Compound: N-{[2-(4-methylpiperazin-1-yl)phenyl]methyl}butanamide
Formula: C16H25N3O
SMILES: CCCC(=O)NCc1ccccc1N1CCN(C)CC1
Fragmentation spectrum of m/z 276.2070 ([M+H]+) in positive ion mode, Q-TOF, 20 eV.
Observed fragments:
  276.2076 100 "C16H26N3O+"
  189.1391 97 "C12H17N2+"
  177.1392 52 "C11H17N2+"
  174.1159 4 "C11H14N2+"
  146.0970 12 "C10H12N+"
Collision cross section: 163.3
